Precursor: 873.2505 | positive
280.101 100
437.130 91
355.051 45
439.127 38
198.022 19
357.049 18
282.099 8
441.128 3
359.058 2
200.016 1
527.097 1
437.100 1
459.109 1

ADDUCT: [2M+H]+
FORMULA: C21H25ClN2O4S
PRECURSOR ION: C42H51Cl2N4O8S2+
SMILES: COc1ccc(Cl)cc1NC(=O)c1cccc(S(=O)(=O)N(C)C2CCCCC2)c1
INSTRUMENT: Bruker timsTOF Pro 2
COLLISION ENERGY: 40 eV
CCS: 285.2
